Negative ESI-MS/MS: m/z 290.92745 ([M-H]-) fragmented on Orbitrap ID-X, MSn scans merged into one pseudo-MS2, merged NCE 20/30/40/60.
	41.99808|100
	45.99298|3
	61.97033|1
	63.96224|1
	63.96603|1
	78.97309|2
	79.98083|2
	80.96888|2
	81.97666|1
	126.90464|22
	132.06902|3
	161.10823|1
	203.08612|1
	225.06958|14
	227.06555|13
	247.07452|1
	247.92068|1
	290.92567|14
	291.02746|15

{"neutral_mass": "291.9345", "formula": "C7H5IN2O3", "precursor_ion": "C7H4IN2O3-", "class": "Benzenoids > Benzene and substituted derivatives > Benzoic acids and derivatives", "groups": "amide; nitro; benzene ring", "name": "4-Iodo-3-nitrobenzamide", "smiles": "NC(=O)c1ccc(I)c([N+](=O)[O-])c1"}
